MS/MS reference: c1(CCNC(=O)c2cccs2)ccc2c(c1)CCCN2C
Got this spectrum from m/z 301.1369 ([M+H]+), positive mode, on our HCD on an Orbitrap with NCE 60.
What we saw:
MZ           rel. int.    label
110.9898     22           C5H3OS+
131.0728     3            C9H9N+
144.0808     3            C10H10N+
146.0964     100          C10H12N+
158.0965     8            C11H12N+
159.1042     40           C11H13N+
172.1121     2            C12H14N+
174.1278     58           C12H16N+
